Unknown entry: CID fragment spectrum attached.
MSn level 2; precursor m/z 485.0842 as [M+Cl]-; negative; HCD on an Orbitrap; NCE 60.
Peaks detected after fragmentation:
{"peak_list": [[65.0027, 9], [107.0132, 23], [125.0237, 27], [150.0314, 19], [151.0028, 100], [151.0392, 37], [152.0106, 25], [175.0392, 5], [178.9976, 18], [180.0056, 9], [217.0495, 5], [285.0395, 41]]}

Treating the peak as [M+Cl]- leaves a neutral of 485.0842 - 34.9694 = 450.1148 Da.
My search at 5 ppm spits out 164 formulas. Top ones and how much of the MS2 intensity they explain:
C22H23FO7S -0.1 ppm, 100%
C18H14N10O5 -0.1 ppm, 100%
C21H22O11 -3.1 ppm, 100%
Result: C21H22O11 (-3.1 ppm, RDBE 11). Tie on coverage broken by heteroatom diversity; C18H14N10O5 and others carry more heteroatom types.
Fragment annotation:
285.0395 C15H9O6-, loss of C6H13ClO5
152.0106 C7H4O4-, loss of C14H18ClO7
151.0392 C8H7O3-, loss of C13H15ClO8
151.0028 C7H3O4-, loss of C14H19ClO7
150.0314 C8H6O3-, loss of C13H16ClO8
125.0237 C6H5O3-, loss of C15H17ClO8
107.0132 C6H3O2-, loss of C15H19ClO9
Substructure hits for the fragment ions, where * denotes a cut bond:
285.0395 *C1C(=O)c2c(O)cc(O)cc2OC1c1ccc(O)c(O)c1
152.0106 *Oc1cc(O)cc(O)c1C(*)=O
151.0028 *Oc1cc(O)cc(O)c1C(*)=O
125.0237 *Oc1cc(O)cc(O)c1*
The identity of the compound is CC1OC(OC2C(=O)c3c(O)cc(O)cc3OC2c2ccc(O)c(O)c2)C(O)C(O)C1O, formula C21H22O11.
Chemical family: Flavonoids / Flavonoid glycosides
